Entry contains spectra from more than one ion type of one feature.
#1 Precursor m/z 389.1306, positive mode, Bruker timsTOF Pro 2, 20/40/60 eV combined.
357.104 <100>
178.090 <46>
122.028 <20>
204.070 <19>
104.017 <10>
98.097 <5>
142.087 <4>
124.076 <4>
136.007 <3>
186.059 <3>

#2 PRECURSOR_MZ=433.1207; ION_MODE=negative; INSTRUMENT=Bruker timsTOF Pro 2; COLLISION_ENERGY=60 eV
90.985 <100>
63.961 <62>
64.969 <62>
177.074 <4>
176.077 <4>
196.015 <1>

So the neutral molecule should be 388.1233 from 389.1306 as [M+H]+, 388.1225 from 433.1207 as [M+HCOO]-.
Formula	C17H25ClN2O4S
Fragments	from the [M+HCOO]- precursor, 176.077 C7H14NO2S-, 90.985 C2H3O2S-, 64.969 HO2S-, 63.961 O2S-
Smiles	c1(C(CNC(=O)N2CCC(C)(C)S(=O)(=O)CC2)OC)ccc(Cl)cc1
